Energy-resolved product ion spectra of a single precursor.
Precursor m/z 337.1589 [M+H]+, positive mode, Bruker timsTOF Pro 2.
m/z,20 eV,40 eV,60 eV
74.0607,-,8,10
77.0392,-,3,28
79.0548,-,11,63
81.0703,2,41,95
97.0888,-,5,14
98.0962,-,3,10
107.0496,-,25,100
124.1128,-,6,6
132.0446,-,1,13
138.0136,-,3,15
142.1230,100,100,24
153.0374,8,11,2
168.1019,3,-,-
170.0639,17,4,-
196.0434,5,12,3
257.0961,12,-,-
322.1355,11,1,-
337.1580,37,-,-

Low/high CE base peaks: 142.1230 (C8H16NO+) / 107.0496 (C7H7O+).
{"fragments": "322.1355 C16H22N2O3S+; 257.0961 C11H17N2O3S+; 196.0434 C9H10NO2S+; 170.0639 C8H12NOS+; 153.0374 C8H9OS+; 142.1230 C8H16NO+; 138.0136 C7H6OS+; 132.0446 C8H6NO+", "formula": "C17H24N2O3S", "smiles": "CS(=O)c1ccc(CNC(=O)N2CCOC3(CCCC3)C2)cc1"}
